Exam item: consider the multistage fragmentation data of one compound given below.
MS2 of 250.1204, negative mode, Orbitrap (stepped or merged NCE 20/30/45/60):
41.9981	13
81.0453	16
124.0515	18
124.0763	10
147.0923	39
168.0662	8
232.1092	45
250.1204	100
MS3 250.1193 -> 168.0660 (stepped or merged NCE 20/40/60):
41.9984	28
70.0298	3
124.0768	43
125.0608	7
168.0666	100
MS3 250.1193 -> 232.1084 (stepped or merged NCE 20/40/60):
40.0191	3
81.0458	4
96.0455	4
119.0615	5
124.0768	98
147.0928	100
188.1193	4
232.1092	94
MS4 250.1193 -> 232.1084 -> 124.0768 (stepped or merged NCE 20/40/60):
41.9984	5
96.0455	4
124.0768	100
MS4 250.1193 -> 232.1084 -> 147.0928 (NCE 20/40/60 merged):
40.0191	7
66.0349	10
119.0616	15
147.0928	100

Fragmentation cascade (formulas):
C12H16N3O3- -(C4H6N2)-> C8H10NO3-
C12H16N3O3- -(H2O)-> C12H14N3O2- -(C5H4N2O)-> C7H10NO-
adduct: [M-H]-
formula: C12H17N3O3
smiles: Cc1cc(C(=O)NC2CCC(C(=O)O)CC2)n[nH]1
